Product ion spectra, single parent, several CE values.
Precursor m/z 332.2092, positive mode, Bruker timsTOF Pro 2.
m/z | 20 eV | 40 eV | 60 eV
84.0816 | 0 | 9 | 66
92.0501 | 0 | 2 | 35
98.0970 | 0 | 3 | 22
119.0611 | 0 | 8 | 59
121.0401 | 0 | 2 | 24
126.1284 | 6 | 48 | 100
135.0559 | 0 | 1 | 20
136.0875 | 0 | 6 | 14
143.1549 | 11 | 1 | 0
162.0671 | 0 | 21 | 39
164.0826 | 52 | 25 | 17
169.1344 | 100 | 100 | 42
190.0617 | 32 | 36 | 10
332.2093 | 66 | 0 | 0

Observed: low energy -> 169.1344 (C9H17N2O+) base peak; high energy -> 126.1284 (C8H16N+) base peak.
Q: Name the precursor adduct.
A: [M+H]+
Q: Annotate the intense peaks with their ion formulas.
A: 190.0617 C9H8N3O2+, 169.1344 C9H17N2O+, 164.0826 C8H10N3O+, 162.0671 C8H8N3O+, 143.1549 C8H19N2+, 136.0875 C7H10N3+, 135.0559 C7H7N2O+, 126.1284 C8H16N+
Q: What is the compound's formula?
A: C17H25N5O2
Q: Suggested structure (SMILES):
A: CCCN1CCC(NC(=O)Nc2cc(-c3ccco3)nn2C)CC1
